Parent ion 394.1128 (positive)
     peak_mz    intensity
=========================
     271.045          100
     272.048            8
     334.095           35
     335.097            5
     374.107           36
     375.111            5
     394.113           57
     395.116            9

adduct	[M+H]+
neutral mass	393.1049
formula	C17H14F3N5O3
rdbe	12
smiles	COc1ccc(-n2ncc(C(=O)Nc3cc(C)ccc3O)c2C(F)(F)F)nn1
instrument	Bruker timsTOF Pro 2
collision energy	20 eV
ccs	187.9
